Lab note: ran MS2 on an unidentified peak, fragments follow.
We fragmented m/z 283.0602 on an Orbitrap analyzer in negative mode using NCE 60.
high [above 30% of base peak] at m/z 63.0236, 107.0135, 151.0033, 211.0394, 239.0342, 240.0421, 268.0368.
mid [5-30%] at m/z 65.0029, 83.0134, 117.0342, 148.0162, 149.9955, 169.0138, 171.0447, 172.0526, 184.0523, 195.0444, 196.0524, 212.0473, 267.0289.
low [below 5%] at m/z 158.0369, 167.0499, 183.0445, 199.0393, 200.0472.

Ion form [M-H]-; neutral M computed as 283.0602 + 1.0073 = 284.0675.
Note: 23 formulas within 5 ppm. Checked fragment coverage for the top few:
C14H14F2O2S -2.7 ppm, 98%
C16H12O5 -3.5 ppm, 100%
C7H14FN4O5P -3.9 ppm, 93%
Record: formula C16H12O5; mass accuracy -3.5 ppm; RDBE 11; chosen by fragment support.
Explained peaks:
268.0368 C15H8O5-, loss of a methyl radical (CH3)
267.0289 C15H7O5-, loss of CH4
240.0421 C14H8O4-, loss of C2H3O
239.0342 C14H7O4-, loss of C2H4O
151.0033 C7H3O4-, loss of C9H8O; flavonoid A-ring RDA ion (1,3A-)
148.0162 C8H4O3-, loss of C8H7O2
117.0342 C8H5O-, loss of C8H6O4
63.0236 C5H3-, loss of C11H8O5
Which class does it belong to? Phenylpropanoids and polyketides > Flavonoids > O-methylated flavonoids
In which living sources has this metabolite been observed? Ginkgo biloba, Carthamus tinctorius, Volkameria inermis, among others
Output: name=acacetin; formula=C16H12O5; smiles=COc1ccc(-c2cc(=O)c3c(O)cc(O)cc3o2)cc1
